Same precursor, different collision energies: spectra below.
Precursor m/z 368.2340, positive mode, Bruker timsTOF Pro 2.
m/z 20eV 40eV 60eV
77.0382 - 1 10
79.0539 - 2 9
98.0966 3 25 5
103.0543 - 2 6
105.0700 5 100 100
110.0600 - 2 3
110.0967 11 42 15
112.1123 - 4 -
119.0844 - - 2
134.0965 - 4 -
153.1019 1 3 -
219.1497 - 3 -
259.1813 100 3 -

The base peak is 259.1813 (C16H23N2O+) when the collision energy is low and 105.0700 (C8H9+) when it is high.
ADDUCT	[M+H]+
FRAGMENTS	259.1813 C16H23N2O+, 110.0967 C7H12N+, 105.0700 C8H9+, 98.0966 C6H12N+, 77.0382 C6H5+
FORMULA	C22H29N3O2
SMILES	Cc1ccccc1CNC(=O)C(C)N1CCC(Oc2ccncc2C)CC1
